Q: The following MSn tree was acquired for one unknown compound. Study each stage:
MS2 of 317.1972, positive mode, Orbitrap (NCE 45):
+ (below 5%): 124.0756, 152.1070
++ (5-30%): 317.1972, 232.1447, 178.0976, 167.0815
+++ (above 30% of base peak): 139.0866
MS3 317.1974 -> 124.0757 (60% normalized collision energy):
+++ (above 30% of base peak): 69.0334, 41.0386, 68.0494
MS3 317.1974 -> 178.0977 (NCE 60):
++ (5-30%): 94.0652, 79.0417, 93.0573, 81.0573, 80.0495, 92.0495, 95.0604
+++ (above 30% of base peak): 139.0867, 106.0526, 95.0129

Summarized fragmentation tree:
C17H25N4O2+ -(C10H15N3O)-> C7H10NO+
C17H25N4O2+ -(C8H13NO)-> C9H12N3O+
Adduct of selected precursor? [M+H]+. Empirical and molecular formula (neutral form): C17H24N4O2. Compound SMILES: CN(C)c1ccnc(C(=O)N2CCC(N3CCCC3=O)CC2)c1.
